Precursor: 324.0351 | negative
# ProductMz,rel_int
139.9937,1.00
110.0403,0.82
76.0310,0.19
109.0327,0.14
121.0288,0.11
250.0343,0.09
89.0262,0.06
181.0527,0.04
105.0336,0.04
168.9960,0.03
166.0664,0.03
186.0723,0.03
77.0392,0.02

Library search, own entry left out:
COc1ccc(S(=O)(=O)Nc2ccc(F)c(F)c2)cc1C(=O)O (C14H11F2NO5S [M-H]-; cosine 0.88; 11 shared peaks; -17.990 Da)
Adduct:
[M-H]-
Formula:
C14H12FNO5S
Top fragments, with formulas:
139.9937 C6H4O2S-; 110.0403 C6H5FN-; 76.0310 C6H4-
Structure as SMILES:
O=S(=O)(Nc1ccccc1F)c1ccc(OC)c(C(=O)O)c1
Proper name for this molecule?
5-[(2-fluorophenyl)sulfamoyl]-2-methoxybenzoic acid
Which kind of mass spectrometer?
Bruker timsTOF Pro 2
Which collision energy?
40 eV
CCS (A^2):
243.1
